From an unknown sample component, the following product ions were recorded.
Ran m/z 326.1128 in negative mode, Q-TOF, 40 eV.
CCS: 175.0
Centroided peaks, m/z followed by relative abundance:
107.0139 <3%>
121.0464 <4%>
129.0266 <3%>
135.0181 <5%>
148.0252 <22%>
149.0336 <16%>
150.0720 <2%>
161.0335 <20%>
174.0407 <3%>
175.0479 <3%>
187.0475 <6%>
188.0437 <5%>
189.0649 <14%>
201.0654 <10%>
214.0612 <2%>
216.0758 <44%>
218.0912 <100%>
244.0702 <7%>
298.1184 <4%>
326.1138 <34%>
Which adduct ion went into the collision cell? [M-H]-. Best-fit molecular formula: C15H16F3N3O2. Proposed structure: Cc1ccc(C(=O)N2CCCC(c3cc(C(F)(F)F)[nH]n3)C2)o1.
